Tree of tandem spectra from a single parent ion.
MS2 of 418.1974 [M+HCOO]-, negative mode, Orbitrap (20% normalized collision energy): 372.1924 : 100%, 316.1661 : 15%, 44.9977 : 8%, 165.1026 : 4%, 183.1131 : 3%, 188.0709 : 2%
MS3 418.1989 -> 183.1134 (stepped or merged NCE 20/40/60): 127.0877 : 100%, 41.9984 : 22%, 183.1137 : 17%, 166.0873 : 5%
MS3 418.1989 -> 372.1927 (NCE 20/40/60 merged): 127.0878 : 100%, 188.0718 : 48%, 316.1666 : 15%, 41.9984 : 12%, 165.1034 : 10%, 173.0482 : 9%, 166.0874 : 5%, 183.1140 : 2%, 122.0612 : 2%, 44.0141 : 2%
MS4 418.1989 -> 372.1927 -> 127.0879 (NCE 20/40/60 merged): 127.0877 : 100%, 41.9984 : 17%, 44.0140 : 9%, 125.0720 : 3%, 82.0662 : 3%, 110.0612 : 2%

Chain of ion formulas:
C21H28N3O6- -(C12H13NO4)-> C9H15N2O2-
C21H28N3O6- -(CH2O2)-> C20H26N3O4- -(C14H15NO3)-> C6H11N2O-
formula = C20H27N3O4
smiles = CCC(=O)N1CCCCC1C(=O)NC1CC(=O)N(c2cccc(OC)c2)C1
